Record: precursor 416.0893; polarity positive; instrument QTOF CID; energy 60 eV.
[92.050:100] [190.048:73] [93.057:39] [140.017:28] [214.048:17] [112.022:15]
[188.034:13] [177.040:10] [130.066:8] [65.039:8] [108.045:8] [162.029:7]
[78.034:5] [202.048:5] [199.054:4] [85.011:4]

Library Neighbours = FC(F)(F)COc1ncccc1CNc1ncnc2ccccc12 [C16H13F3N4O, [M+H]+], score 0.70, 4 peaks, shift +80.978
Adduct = [M+H]+
Candidate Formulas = C17H16F3N3O4S (+1.6 ppm), C13H16F3N3O9 (-4.4 ppm), C14H20F3N3O4S2 (-6.5 ppm), C14H18ClF4N5OS (-8.8 ppm); 227 CHNOPSFCl formulas within 10 ppm
Formula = C17H16F3N3O4S
Smiles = c1ccc(OC(F)(F)F)cc1N1CCC(NS(=O)(=O)c2ccc(C)nc2)C1=O
